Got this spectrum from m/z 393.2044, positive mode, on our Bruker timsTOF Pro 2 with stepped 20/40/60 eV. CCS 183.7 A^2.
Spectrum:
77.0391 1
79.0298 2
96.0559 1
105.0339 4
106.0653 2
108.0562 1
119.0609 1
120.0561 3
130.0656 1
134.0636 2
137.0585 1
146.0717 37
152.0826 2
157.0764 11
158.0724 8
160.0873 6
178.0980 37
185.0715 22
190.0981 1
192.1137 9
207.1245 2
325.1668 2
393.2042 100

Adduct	[M+H]+
Neutral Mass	392.1961
Precursor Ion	C21H25N6O2+
Fragments	192.1137 C10H14N3O+, 185.0715 C11H9N2O+, 178.0980 C9H12N3O+, 160.0873 C9H10N3+, 158.0724 C9H8N3+, 157.0764 C10H9N2+, 146.0717 C8H8N3+, 105.0339 C7H5O+
Diagnostic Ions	105.0339 = benzoyl
Formula	C21H24N6O2
Rdbe	13
Groups	amide; methoxy; benzene ring; pyrrolidine; pyrazole; pyrimidine
Smiles	COC1CC(CNC(=O)c2ccc(Cn3cccn3)cc2)N(c2ccncn2)C1
